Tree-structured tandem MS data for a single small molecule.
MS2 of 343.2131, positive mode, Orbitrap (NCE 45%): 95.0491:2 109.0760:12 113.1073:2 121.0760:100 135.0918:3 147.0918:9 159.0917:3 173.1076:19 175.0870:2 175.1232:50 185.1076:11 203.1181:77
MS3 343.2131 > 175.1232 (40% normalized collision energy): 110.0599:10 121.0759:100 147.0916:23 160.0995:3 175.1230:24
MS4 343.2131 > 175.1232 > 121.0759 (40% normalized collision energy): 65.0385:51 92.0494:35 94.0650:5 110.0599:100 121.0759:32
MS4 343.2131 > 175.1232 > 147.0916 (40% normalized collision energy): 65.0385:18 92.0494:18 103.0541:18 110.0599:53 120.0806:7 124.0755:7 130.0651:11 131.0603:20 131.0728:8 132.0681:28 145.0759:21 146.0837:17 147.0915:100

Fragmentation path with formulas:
C19H27N4O2+ -(C8H12N2O2)-> C11H15N2+ -(C4H6)-> C7H9N2+
C19H27N4O2+ -(C8H12N2O2)-> C11H15N2+ -(C2H4)-> C9H11N2+
- Ionization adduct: [M+H]+
- Elemental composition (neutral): C19H26N4O2
- Report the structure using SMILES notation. Cc1ccc(N2CCC(C(=O)N3CCN(C4CC4)C(=O)C3)CC2)nc1
